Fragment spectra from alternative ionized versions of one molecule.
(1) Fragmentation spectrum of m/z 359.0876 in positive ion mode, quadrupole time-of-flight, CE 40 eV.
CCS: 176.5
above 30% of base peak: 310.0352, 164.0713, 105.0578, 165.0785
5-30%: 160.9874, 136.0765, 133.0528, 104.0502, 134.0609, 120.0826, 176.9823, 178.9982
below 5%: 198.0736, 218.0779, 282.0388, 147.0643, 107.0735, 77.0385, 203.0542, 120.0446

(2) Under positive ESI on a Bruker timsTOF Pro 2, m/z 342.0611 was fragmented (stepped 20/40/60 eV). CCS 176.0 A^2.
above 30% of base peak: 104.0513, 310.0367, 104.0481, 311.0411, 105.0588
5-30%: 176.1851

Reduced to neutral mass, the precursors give 341.0538 from 359.0876 as [M+NH4]+, 341.0538 from 342.0611 as [M+H]+.
{"formula": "C15H13F2NO4S", "fragments": "from the [M+H]+ precursor, 311.0411 C14H11F2NO3S+; 310.0367 C14H10F2NO3S+; 104.0481 C7H6N+", "name": "methyl 3-(2,4-difluorobenzenesulfonamido)-4-methylbenzoate", "smiles": "COC(=O)c1ccc(C)c(NS(=O)(=O)c2ccc(F)cc2F)c1"}
